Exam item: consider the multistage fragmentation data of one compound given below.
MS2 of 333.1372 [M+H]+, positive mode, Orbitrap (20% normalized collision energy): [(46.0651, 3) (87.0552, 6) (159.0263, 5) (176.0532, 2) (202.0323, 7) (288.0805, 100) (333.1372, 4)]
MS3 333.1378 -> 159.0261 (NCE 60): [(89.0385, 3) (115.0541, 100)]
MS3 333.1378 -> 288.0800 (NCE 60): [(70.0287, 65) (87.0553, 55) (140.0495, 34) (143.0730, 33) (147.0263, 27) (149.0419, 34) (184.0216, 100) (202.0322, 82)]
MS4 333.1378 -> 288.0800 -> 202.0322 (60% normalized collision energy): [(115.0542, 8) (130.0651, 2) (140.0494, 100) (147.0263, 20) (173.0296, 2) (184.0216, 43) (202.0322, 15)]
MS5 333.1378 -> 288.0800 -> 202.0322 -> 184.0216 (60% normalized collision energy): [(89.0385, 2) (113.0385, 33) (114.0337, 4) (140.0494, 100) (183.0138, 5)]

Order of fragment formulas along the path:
C16H21N4O2S+ -(C6H14N4O2)-> C10H7S+
C16H21N4O2S+ -(C2H7N)-> C14H14N3O2S+ -(C3H6N2O)-> C11H8NOS+ -(H2O)-> C11H6NS+
1. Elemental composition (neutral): C16H20N4O2S
2. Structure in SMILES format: CN(C)C(CNC(=O)N1CCNC1=O)c1csc2ccccc12
3. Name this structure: N-[2-(1-benzothiophen-3-yl)-2-(dimethylamino)ethyl]-2-oxoimidazolidine-1-carboxamide
